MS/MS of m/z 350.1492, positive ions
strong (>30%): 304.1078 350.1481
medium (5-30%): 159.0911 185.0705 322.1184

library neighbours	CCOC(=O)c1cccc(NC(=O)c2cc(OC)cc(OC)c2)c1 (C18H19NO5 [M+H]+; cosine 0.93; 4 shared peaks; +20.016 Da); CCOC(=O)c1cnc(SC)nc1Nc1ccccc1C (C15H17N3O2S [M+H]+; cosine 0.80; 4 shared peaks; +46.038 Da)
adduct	[M+H]+
formula	C20H19N3O3
neutral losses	C2H4 (ethylene) to 322.1184, C2H6O (ethanol) to 304.1078
name	ETHYL 3-(3-METHYL-1-PHENYL-1H-PYRAZOLE-5-AMIDO)BENZOATE
smiles	CCOC(=O)c1cccc(NC(=O)c2cc(C)nn2-c2ccccc2)c1
instrument	Orbitrap ID-X
collision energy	NCE 20
